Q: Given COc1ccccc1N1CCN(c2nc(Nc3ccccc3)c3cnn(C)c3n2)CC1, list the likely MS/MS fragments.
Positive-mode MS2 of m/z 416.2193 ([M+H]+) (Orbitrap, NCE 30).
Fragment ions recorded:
(150.091,0.035) C9H12NO+, (265.120,0.076) C14H13N6+, (267.135,1.000) C14H15N6+, (293.151,0.096) C16H17N6+, (416.220,0.053) C23H26N7O+
